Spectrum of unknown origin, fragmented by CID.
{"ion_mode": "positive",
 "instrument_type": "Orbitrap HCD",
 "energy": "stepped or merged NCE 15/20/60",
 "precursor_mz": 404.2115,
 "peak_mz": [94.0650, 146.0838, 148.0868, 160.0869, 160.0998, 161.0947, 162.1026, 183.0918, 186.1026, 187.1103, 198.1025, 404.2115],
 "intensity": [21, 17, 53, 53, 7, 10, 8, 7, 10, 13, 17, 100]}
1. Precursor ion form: [M+H]+
2. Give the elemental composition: C20H29N5O2S
3. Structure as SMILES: Cn1c(N2CC3CN(S(=O)(=O)N4CCCCCC4)CC3C2)nc2ccccc21
